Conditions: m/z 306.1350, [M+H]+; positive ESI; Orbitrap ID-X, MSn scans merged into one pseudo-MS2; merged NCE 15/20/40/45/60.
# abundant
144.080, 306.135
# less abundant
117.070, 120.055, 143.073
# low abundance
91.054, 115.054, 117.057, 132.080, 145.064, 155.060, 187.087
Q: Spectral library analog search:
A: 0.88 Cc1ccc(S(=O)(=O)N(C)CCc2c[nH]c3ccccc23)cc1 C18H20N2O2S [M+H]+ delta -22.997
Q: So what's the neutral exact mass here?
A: 305.1277
Q: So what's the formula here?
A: C17H15N5O
Q: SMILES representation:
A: O=C(NCCc1c[nH]c2ccccc12)c1ccc2nccn2n1
Q: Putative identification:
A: N-[2-(1H-indol-3-yl)ethyl]imidazo[1,2-b]pyridazine-6-carboxamide
